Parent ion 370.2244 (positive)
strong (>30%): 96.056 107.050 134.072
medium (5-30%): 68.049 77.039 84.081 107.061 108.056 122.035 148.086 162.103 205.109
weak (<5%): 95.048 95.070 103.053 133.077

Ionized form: [M+H]+. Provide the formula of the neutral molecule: C20H27N5O2. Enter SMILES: CC(CCc1ccc(O)cc1)NC(=O)N1CCC(Nc2cccnn2)CC1. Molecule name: N-[4-(4-hydroxyphenyl)butan-2-yl]-4-[(pyridazin-3-yl)amino]piperidine-1-carboxamide. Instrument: Bruker timsTOF Pro 2. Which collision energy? 60 eV. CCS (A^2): 184.5.
